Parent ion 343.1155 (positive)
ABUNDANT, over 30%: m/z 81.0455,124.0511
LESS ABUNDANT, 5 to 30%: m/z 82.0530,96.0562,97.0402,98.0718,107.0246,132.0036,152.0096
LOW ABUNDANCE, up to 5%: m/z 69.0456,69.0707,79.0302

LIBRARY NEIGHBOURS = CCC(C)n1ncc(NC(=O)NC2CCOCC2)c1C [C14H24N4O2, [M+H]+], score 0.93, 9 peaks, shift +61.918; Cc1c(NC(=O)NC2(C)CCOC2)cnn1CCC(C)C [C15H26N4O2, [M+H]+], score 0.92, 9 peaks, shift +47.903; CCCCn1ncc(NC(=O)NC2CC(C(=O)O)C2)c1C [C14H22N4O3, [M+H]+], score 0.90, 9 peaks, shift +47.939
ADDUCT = [M+H]+
FORMULA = C13H16F2N6OS
PRECURSOR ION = C13H17F2N6OS+
FRAGMENTS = 152.0096 C3H4F2N3S+; 124.0511 C5H6N3O+; 107.0246 C5H3N2O+; 98.0718 C4H8N3+; 82.0530 C4H6N2+
SMILES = Cc1c(NC(=O)Nc2nnc(C(F)F)s2)cnn1C1CCCC1
INSTRUMENT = Bruker timsTOF Pro 2
COLLISION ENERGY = 60 eV
CCS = 183.2
